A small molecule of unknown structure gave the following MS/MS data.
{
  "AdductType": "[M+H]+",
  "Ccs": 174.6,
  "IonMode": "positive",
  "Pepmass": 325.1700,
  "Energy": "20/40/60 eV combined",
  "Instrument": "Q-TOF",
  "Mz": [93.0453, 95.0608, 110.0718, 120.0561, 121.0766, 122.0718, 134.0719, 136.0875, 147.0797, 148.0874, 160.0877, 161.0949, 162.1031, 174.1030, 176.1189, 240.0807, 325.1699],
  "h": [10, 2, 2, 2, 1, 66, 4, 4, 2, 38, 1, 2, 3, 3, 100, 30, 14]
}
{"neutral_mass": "324.1620", "precursor_ion": "C15H25N4O2S+", "fragments": "240.0807 C10H14N3O2S+, 176.1189 C10H14N3+, 148.0874 C8H10N3+, 122.0718 C6H8N3+, 93.0453 C5H5N2+", "neutral_losses": "C5H11N (piperidine) to 240.0807", "formula": "C15H24N4O2S", "rdbe": "6", "groups": "aniline nitrogen, sulfonamide, piperidine, pyrimidine", "smiles": "Cc1cnc(N2CCC(S(=O)(=O)N3CCCCC3)CC2)nc1", "name": "5-methyl-2-[4-(piperidine-1-sulfonyl)piperidin-1-yl]pyrimidine"}
